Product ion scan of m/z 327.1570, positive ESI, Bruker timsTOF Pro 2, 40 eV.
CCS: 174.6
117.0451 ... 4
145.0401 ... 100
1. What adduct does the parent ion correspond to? [M+H]+
2. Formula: C16H18N6O2
3. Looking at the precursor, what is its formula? C16H19N6O2+
4. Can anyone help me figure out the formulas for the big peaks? 145.0401 C8H5N2O+, 117.0451 C7H5N2+
5. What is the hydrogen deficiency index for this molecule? 11
6. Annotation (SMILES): c1ccc2c(C(=O)N3CC(OC)C(c4cn(C)nn4)C3)cnn2c1
